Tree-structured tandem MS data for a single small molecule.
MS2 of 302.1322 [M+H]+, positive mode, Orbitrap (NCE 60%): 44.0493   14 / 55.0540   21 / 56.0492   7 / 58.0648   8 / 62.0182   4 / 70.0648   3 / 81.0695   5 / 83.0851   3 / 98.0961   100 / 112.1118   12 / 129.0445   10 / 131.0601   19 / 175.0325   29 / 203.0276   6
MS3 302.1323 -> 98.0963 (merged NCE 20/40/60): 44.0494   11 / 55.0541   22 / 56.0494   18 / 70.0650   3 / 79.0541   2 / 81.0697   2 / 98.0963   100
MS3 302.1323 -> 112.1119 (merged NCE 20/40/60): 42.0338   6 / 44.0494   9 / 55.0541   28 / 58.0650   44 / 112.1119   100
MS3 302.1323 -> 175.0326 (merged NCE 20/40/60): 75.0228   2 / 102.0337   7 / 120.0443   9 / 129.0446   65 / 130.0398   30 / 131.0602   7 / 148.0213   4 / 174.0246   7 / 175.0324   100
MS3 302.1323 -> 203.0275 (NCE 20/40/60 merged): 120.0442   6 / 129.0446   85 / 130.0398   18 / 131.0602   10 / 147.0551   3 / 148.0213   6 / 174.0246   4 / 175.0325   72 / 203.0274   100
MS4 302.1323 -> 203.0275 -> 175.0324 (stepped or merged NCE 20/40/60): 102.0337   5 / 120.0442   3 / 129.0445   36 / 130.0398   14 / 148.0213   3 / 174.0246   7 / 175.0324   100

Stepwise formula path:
C16H20N3OS+ -(C10H8N2OS)-> C6H12N+
C16H20N3OS+ -(C9H6N2OS)-> C7H14N+
C16H20N3OS+ -(C7H13NO)-> C9H7N2S+
C16H20N3OS+ -(C6H13N)-> C10H7N2OS+ -(CO)-> C9H7N2S+
Assigned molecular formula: C16H19N3OS
Give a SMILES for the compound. O=C(CSc1ncnc2ccccc12)N1CCCCCC1
Common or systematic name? 1-(azepan-1-yl)-2-(quinazolin-4-ylthio)ethanone
